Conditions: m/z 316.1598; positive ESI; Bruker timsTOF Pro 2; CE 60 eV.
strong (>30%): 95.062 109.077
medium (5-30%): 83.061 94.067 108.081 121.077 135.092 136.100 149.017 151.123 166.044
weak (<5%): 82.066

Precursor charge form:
[M+H]+
MolecularFormula:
C16H21N5S
What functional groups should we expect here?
thiophene; pyrazole; pyrimidine
Putative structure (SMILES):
Cc1csc2ncnc(NC(c3cnn(C)c3)C(C)(C)C)c12
